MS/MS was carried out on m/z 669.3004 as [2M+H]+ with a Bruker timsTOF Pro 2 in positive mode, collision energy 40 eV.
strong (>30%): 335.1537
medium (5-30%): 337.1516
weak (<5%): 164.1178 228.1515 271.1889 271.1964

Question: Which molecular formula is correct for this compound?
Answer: C16H22N4O2S
Question: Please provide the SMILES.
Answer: CC(NS(=O)(=O)Cc1ccccc1)c1nnc2n1CCCCC2
